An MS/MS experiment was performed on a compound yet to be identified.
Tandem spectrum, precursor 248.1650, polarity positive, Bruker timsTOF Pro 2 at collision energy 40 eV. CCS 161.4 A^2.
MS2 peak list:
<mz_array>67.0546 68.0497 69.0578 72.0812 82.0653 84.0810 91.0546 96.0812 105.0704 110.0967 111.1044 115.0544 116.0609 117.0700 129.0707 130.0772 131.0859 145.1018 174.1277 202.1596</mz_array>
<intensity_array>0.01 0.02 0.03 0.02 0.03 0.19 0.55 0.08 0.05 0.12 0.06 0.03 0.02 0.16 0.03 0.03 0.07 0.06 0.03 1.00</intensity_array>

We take [M+H]+, so the intact neutral weighs 248.1650 - 1.0073 = 247.1577 Da.
Accurate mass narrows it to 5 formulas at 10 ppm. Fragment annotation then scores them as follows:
C8H21N7S -0.8 ppm, 21%
C15H21NO2 +2.0 ppm, 99%
C12H22FNO3 -2.6 ppm, 60%
C8H18FN7O +8.2 ppm, 37%
Most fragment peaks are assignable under C15H21NO2, so it is kept (+2.0 ppm, RDBE 6).
Proposed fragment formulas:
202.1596 C14H20N+, loss of formic acid (or H2O + CO) (CH2O2)
131.0859 C10H11+, loss of C5H11NO2
117.0700 C9H9+, loss of C6H13NO2
110.0967 C7H12N+, loss of C8H10O2
96.0812 C6H10N+, loss of C9H12O2
91.0546 C7H7+, loss of C8H15NO2; benzyl/tropylium
84.0810 C5H10N+, loss of C10H12O2; tetrahydropyridinium (piperidine type)
Each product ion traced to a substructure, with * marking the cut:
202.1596 *C(C)N1CCC(Cc2ccccc2)CC1
110.0967 *C1CCN(C(*)C)CC1
96.0812 *CC1CCN(*)CC1
91.0546 *Cc1ccccc1
Result: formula C15H21NO2, SMILES c1cccc(CC2CCN(C(C)C(=O)O)CC2)c1
